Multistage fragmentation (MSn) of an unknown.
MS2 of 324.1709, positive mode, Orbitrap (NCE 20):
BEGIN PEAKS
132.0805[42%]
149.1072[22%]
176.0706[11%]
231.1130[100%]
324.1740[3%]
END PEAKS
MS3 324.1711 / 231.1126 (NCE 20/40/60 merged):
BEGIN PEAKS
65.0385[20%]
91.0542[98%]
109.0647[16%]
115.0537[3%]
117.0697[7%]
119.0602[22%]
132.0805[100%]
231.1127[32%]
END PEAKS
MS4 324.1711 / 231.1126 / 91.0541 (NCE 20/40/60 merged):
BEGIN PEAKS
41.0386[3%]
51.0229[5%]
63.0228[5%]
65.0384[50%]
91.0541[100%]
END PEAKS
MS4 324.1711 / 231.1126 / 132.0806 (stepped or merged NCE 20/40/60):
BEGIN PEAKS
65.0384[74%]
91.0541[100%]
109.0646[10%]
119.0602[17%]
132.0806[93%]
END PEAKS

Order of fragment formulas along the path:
C19H22N3O2+, minus C6H7N gives C13H15N2O2+, minus C6H8N2O2 gives C7H7+
C19H22N3O2+, minus C6H7N gives C13H15N2O2+, minus C4H5NO2 gives C9H10N+
{"adduct": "[M+H]+", "formula": "C19H21N3O2", "smiles": "CC(=NNC(=O)CCC(=O)Nc1ccccc1)c1ccc(C)cc1"}
